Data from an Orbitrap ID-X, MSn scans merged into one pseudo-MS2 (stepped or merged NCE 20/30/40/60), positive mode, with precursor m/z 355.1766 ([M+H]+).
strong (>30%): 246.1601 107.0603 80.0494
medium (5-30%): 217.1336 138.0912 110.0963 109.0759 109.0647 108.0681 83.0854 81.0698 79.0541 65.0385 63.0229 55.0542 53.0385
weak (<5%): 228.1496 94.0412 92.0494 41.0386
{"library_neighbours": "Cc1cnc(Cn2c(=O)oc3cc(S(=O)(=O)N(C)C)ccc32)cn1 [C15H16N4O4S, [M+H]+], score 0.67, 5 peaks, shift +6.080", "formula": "C19H22N4O3", "fragments": "246.1601 C14H20N3O+; 217.1336 C13H17N2O+; 107.0603 C6H7N2+; 80.0494 C5H6N+; 53.0385 C4H5+", "smiles": "c1(NC(=O)c2cnoc2C)ccc(NC(=O)C2CC23CCNCC3)cc1"}
